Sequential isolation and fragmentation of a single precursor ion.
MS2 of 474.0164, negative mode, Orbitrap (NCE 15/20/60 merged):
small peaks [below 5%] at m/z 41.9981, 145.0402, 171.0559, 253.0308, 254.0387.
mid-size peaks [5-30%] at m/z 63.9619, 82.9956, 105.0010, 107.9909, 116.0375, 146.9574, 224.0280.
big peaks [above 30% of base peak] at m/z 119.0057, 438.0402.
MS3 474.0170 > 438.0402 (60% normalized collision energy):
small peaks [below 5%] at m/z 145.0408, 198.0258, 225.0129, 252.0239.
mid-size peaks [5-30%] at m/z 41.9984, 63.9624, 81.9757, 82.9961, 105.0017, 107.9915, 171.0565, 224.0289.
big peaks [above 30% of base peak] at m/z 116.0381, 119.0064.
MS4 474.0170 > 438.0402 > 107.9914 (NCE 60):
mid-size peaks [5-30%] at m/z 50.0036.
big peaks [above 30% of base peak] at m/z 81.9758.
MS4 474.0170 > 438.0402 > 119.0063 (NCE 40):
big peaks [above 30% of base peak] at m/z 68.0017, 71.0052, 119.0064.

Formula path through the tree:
C18H15ClF2N3O4S2- -(ClH)-> C18H14F2N3O4S2- -(C13H12F2N2O4S)-> C5H2NS-
C18H15ClF2N3O4S2- -(ClH)-> C18H14F2N3O4S2- -(C15H13NO3S2)-> C3HF2N2O-
{"adduct": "[M+Cl]-", "formula": "C18H15F2N3O4S2", "smiles": "CC1CC(NC(=O)c2ccc(-c3noc(C(F)F)n3)cc2)c2ccsc2S1(=O)=O"}
